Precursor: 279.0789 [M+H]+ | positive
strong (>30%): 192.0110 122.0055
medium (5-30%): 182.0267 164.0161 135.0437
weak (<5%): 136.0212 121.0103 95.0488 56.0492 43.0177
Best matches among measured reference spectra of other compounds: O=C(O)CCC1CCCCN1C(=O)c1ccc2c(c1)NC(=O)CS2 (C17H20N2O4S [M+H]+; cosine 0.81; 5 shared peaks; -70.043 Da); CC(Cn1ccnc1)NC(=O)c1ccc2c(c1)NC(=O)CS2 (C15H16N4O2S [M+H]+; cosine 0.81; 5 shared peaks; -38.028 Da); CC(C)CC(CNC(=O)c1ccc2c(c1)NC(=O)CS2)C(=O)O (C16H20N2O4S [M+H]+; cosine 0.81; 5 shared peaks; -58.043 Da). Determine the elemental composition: C13H14N2O3S. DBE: 8. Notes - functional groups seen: amide, lactam, alcohol, thioether, benzene ring. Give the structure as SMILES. CC1(O)CN(C(=O)c2ccc3c(c2)NC(=O)CS3)C1. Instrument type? Orbitrap ID-X. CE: NCE 60.
